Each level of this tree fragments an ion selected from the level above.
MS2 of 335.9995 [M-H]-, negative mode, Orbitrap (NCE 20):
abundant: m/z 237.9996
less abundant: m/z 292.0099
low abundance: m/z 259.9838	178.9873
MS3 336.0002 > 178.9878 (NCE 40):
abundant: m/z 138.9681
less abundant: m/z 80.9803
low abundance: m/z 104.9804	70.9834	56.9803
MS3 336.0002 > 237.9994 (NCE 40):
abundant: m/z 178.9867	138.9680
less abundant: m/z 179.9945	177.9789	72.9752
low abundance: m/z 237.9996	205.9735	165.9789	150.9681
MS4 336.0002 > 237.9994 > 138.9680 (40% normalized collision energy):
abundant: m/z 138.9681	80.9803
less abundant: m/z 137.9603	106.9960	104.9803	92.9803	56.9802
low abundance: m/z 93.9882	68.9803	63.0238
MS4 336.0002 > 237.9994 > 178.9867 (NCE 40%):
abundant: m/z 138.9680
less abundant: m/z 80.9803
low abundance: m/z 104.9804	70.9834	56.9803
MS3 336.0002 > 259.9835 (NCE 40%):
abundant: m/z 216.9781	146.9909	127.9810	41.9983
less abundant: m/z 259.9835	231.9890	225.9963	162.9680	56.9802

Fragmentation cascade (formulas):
C14H10NO5S2- -(C6H5O5)-> C8H5NS2-
C14H10NO5S2- -(C4H2O3)-> C10H8NO2S2- -(C2H3O2)-> C8H5NS2-
C14H10NO5S2- -(C2H4O3)-> C12H6NO2S2-
{"formula": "C14H11NO5S2", "smiles": "COC(=O)c1sc(-c2cccs2)cc1NC(=O)C=CC(=O)O"}
